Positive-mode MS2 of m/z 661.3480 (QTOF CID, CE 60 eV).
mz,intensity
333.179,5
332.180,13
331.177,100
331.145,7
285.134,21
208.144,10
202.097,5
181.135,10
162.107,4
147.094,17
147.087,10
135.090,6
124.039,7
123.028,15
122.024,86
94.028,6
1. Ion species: [2M+H]+
2. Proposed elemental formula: C17H22N4O3
3. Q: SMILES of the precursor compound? CCOCC1CN(C(=O)c2cncc(O)c2)CC1c1cnn(C)c1
